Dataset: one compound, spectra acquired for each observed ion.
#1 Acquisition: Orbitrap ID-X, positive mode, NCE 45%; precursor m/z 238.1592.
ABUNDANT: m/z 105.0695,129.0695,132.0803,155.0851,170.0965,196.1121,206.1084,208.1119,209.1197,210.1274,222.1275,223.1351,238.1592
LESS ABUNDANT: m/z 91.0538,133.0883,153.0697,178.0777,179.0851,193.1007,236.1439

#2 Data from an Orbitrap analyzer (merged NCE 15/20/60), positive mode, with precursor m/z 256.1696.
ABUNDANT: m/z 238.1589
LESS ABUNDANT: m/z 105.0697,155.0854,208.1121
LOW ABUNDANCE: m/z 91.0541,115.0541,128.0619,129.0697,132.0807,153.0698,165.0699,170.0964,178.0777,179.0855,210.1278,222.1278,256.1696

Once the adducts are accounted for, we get 255.1625 from 238.1592 as [M+H-H2O]+, 255.1623 from 256.1696 as [M+H]+.
1. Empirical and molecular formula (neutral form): C17H21NO
2. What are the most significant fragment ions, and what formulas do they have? from the [M+H]+ precursor, 238.1589 C17H20N+, 208.1121 C15H14N+, 155.0854 C12H11+, 129.0697 C10H9+, 105.0697 C8H9+
3. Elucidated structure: Cc1cccc(C#CC2(O)CCCC3NCCC32)c1
4. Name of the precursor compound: UNII-3I7Q54OZV9
